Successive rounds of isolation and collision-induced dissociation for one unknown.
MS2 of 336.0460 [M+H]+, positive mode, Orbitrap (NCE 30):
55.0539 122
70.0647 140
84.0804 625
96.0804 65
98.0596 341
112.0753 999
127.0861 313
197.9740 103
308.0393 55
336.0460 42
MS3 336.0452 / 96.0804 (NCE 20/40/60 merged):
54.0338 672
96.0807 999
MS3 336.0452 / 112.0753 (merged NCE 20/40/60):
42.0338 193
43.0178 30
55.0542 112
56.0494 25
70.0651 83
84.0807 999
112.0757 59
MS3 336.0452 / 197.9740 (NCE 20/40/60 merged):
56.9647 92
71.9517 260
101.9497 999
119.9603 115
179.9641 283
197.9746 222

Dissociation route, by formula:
C13H15BrN5O+, minus C7H5BrN4O gives C6H10N+
C13H15BrN5O+, minus C7H5BrN4 gives C6H10NO+
What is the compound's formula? C13H14BrN5O. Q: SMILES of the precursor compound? O=C(Cn1nnc(-c2ccc(Br)cc2)n1)N1CCCC1.
